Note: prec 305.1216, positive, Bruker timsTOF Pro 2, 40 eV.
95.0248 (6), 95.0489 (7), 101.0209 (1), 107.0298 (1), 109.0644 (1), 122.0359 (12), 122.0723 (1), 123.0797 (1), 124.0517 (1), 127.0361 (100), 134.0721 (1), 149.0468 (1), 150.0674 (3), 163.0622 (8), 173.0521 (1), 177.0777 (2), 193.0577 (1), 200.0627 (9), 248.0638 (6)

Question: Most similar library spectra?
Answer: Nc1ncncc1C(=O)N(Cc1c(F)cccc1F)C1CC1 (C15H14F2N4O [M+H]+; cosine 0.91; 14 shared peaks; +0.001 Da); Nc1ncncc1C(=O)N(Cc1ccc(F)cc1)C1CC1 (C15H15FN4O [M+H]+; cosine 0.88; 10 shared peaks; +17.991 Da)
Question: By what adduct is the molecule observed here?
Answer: [M+H]+
Question: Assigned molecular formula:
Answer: C15H14F2N4O
Question: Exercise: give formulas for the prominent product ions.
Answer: 163.0622 C7H7N4O+; 127.0361 C7H5F2+; 122.0359 C5H4N3O+
Question: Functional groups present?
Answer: amide, benzene ring, pyrimidine, aryl fluoride
Question: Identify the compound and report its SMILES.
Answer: c1(F)cc(F)ccc1CN(C(=O)c1cncnc1N)C1CC1
